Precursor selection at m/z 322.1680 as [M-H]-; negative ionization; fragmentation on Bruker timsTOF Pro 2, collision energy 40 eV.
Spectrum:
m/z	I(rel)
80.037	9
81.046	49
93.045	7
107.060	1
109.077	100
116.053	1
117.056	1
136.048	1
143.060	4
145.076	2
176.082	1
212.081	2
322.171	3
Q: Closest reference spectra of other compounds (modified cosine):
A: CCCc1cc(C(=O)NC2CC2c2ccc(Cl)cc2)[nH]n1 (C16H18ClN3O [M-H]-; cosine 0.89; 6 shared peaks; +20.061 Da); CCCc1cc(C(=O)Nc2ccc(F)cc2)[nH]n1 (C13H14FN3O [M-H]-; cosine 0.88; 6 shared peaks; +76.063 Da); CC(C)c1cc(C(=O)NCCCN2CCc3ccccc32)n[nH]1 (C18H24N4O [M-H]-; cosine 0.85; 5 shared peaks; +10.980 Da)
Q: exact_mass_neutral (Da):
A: 323.1746
Q: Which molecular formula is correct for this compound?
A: C18H21N5O
Q: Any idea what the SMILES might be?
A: n1c(C)c(NC(=O)c2cc(CCC)n[nH]2)c(C)n1-c1ccccc1
Q: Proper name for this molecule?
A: N-(3,5-dimethyl-1-phenyl-1H-pyrazol-4-yl)-3-propyl-1H-pyrazole-5-carboxamide
